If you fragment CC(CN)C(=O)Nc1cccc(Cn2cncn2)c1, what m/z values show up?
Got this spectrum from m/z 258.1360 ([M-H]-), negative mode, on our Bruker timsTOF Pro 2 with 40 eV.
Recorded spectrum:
173.0830   100 C9H9N4- / 146.0712   3 / 145.0766   15 C9H9N2- / 118.0653   5 C8H8N- / 68.0261   70 C2H2N3-
